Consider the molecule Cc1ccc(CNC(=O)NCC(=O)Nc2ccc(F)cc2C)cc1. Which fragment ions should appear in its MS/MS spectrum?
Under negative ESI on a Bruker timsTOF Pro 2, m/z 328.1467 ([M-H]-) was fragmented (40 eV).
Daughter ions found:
BEGIN PEAKS
124.057	89
128.073	4
134.038	2
163.068	43
181.078	100
203.088	3
END PEAKS
CCS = 188.1
